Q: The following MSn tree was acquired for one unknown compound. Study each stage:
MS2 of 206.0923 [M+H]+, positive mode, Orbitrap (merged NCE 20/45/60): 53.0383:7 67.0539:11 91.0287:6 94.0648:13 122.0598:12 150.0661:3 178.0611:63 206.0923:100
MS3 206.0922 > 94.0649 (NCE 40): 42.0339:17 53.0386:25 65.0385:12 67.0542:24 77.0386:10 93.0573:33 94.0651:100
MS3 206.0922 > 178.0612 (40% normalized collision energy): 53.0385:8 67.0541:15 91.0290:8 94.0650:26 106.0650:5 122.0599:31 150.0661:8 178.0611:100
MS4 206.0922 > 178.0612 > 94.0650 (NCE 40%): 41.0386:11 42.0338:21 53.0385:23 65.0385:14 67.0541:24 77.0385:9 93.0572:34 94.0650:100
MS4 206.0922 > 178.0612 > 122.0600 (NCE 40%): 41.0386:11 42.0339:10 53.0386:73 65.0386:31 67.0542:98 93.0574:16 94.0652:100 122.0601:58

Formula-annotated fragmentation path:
C10H12N3O2+ -(C2H4)-> C8H8N3O2+ -(CN2O)-> C7H8NO+
Question: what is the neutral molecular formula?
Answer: C10H11N3O2
Question: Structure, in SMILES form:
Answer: CCn1ncc2c(C(=O)O)cc(C)nc21
Question: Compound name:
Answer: 1-ethyl-6-methyl-1H-pyrazolo[3,4-b]pyridine-4-carboxylic acid
